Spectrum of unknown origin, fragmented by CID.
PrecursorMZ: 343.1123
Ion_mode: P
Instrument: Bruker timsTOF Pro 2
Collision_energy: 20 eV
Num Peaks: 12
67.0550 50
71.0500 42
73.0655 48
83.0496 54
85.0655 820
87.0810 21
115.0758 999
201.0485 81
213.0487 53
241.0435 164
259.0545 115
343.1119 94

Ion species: [M+H]+
MONOISOTOPIC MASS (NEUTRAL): 342.1038
Key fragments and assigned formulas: 241.0435 C13H9N2OS+, 115.0758 C6H11O2+, 85.0655 C5H9O+
m/z 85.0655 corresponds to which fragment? C5H9O+
From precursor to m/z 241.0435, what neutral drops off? C5H10O2
Give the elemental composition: C18H18N2O3S
Functional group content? amide; nitrile; benzene ring; thiophene
Assigned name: N-(3-cyano-5-phenylthiophen-2-yl)-2-[(oxolan-2-yl)methoxy]acetamide
Can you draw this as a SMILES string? N#Cc1cc(-c2ccccc2)sc1NC(=O)COCC1CCCO1
